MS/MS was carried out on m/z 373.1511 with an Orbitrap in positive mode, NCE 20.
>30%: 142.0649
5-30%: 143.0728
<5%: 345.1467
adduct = [M+H]+
formula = C19H16N8O
fragments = 143.0728 C10H9N+; 142.0649 C10H8N+
groups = alcohol, benzene ring, pyridine, pyrazole
smiles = n1c(-c2cnn(CCO)c2)cnc2nnn(Cc3ccc4ncccc4c3)c12
